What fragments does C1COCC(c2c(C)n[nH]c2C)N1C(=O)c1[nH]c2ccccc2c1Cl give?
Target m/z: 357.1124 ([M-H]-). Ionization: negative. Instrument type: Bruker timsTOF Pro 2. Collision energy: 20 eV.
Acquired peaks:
INTENSE [over 30%]: 137.072 [C7H9N2O-],219.034 [C11H8ClN2O-],357.113 [C18H18ClN4O2-]. MODERATE [5 to 30%]: 150.012 [C8H5ClN-].
CCS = 182.8
